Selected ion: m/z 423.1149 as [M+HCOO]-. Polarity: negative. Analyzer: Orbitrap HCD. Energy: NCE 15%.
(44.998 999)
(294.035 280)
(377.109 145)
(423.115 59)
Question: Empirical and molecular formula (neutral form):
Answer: C17H16F6N2O
Question: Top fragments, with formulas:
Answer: 377.109 C17H15F6N2O-
Question: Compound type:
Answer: 4-quinolinemethanols
Question: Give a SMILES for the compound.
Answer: c1(C(F)(F)F)cccc2c(C(O)C3CCCCN3)cc(C(F)(F)F)nc12
Question: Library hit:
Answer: mefloquine
